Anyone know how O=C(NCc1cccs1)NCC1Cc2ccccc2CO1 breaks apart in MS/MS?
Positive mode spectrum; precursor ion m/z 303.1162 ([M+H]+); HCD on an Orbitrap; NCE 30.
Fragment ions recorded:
strong (>30%): 146.0963 164.1070
medium (5-30%): 97.0104 105.0697 117.0697 119.0853 147.0803
weak (<5%): 129.0697
